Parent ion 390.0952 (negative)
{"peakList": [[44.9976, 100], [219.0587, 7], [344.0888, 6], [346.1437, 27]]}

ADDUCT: [M+HCOO]-
FORMULA: C17H19N3OS2
FRAGMENTS: 344.0888 C17H18N3OS2-; 219.0587 C11H11N2OS-
SMILES: O=C(CC(c1ccsc1)n1cccc1)NCCc1nc(C)cs1
NAME: EiM08-39271
INSTRUMENT: Orbitrap ID-X
COLLISION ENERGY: 20% (normalized)
